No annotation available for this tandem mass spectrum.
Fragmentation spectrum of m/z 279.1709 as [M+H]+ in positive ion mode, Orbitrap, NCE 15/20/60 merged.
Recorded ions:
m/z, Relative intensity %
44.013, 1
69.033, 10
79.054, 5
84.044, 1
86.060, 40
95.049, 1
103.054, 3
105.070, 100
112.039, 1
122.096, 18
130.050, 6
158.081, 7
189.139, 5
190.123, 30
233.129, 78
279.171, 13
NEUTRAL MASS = 278.1630
PRECURSOR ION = C15H23N2O3+
FRAGMENTS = 233.129 C13H17N2O2+; 105.070 C8H9+; 86.060 C4H8NO+
NEUTRAL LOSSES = C2H6O (ethanol) to 233.129
FORMULA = C15H22N2O3
RDBE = 6
CLASS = Amino acids, peptides, and analogues
GROUPS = amide, carbamate, benzene ring
NAME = santacruzamate A
SMILES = CCOC(=O)NCCCC(=O)NCCc1ccccc1
